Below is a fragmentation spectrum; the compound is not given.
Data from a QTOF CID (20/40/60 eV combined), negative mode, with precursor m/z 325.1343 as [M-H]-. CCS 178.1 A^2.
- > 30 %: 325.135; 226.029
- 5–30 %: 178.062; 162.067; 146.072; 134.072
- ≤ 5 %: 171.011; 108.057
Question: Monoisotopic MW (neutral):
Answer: 326.1413
Question: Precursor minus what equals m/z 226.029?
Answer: C6H13N
Question: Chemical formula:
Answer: C14H22N4O3S
Question: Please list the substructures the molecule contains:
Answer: amide
Question: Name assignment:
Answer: 1-(azepan-1-yl)-2-[(5-cyclopropyl-1H-1,2,4-triazol-3-yl)sulfonyl]propan-1-one
Question: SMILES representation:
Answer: CC(C(=O)N1CCCCCC1)S(=O)(=O)c1n[nH]c(C2CC2)n1
